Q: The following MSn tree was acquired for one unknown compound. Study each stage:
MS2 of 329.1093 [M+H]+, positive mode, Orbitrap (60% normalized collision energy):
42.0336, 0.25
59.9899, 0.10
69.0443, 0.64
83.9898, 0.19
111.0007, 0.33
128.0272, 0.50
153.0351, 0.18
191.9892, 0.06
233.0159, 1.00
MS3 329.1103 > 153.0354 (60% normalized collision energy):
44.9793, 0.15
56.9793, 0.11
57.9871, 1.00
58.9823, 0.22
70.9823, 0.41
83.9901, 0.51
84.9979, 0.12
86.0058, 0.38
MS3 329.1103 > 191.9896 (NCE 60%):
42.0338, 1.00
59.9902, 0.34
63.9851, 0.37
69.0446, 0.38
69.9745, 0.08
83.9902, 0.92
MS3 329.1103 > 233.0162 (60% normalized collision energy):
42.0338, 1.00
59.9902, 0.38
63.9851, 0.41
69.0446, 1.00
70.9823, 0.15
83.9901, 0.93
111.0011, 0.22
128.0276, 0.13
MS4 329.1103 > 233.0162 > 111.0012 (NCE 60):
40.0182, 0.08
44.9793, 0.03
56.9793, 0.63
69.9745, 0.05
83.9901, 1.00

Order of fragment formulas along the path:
C13H21N4O2S2+ -(C7H14NO2S)-> C6H7N3S+
C13H21N4O2S2+ -(C7H12)-> C6H9N4O2S2+
Elemental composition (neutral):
C13H20N4O2S2
Canonical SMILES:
Cc1nn2c(S(=O)(=O)NC3CCCCCC3)c(C)nc2s1
